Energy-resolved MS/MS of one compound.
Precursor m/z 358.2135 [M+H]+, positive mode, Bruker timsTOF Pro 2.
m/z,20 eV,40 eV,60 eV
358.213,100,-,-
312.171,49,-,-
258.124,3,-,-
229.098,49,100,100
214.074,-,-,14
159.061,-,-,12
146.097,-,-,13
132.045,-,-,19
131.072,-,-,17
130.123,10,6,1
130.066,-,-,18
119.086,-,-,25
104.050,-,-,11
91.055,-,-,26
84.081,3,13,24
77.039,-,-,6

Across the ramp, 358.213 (C20H28N3O3+) is the base peak at the low end and 229.098 (C13H13N2O2+) at the high end.
- Assigned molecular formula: C20H27N3O3
- Putative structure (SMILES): CCOC1CCN(C(=O)c2nn(-c3cccc(C(C)C)c3)cc2O)CC1
